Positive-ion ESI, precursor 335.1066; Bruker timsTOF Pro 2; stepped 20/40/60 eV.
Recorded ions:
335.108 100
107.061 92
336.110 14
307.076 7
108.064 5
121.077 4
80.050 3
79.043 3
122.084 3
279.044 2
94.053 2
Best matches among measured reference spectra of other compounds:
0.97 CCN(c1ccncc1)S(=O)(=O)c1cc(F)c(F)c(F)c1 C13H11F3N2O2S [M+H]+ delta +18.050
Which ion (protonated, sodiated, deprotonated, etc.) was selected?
[M+H]+
Formula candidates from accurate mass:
C16H18N2O4S (+1.8 ppm), C17H11FN6O (+4.4 ppm), C13H17ClF2N4O2 (-4.4 ppm), C15H21Cl2FN2O (-6.5 ppm), C12H14N8O2S (+9.8 ppm); 88 CHNOPSFCl formulas within 10 ppm
Formula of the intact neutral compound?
C16H18N2O4S
How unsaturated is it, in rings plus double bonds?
9
Compound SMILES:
CCOC(=O)c1ccc(S(=O)(=O)N(CC)c2ccncc2)cc1
